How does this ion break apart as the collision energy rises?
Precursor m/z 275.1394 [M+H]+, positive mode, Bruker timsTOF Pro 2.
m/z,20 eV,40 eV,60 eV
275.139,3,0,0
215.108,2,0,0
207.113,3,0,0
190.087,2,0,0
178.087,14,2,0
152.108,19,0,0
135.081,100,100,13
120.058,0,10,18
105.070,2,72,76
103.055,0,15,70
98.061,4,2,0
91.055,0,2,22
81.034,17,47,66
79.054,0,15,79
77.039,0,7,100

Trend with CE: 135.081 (C9H11O+) dominant early, 77.039 (C6H5+) dominant late.
Q: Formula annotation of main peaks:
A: 178.087 C10H12NO2+; 152.108 C9H14NO+; 135.081 C9H11O+; 120.058 C8H8O+; 105.070 C8H9+; 103.055 C8H7+; 91.055 C7H7+; 81.034 C5H5O+
Q: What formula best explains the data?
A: C15H18N2O3
Q: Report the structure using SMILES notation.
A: N(Cc1ccco1)C(=O)NCCc1ccccc1OC
Q: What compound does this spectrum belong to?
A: 3-[(furan-2-yl)methyl]-1-[2-(2-methoxyphenyl)ethyl]urea
